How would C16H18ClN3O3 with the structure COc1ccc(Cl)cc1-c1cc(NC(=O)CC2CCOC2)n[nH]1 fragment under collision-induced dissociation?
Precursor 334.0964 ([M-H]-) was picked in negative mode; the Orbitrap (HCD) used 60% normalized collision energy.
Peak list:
143.0371 60
146.0243 21
178.0060 36 C9H5ClNO-
207.0198 999
222.0435 52 C10H9ClN3O-
234.0069 136 C10H5ClN3O2-
